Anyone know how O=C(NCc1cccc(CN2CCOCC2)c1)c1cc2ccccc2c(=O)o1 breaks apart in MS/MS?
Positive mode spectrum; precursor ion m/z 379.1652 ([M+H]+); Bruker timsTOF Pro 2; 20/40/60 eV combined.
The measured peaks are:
mz	Int. %	ion
89.0391	34	C7H5+
117.0343	18	C8H5O+
119.0734	6	C8H9N+
121.0657	10
145.0292	69	C9H5O2+
178.0783	8
193.1013	6
207.0805	10
221.0964	11
249.0906	6
292.0972	40	C18H14NO3+
379.1662	100	C22H23N2O4+
